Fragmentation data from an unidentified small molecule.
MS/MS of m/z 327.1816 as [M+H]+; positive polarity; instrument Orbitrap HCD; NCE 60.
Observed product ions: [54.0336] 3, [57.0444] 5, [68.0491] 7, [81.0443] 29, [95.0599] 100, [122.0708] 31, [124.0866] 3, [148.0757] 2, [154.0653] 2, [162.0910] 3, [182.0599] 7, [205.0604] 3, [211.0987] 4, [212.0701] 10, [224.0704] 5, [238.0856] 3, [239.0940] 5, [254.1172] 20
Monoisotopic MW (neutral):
326.1743
What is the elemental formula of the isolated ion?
C18H23N4O2+
Peak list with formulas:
211.0987 C12H11N4+, 122.0708 C6H8N3+, 95.0599 C5H7N2+, 68.0491 C4H6N+, 54.0336 C3H4N+
Formula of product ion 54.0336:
C3H4N+
Which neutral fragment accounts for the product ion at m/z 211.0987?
C6H12O2
Formula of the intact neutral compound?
C18H22N4O2
Degree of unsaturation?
10
Which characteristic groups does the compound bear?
amide; methoxy; aniline nitrogen; benzene ring; pyrimidine
Tentative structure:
CNc1nc(C)cc(C(=O)N2CCCCc3c(OC)cccc32)n1
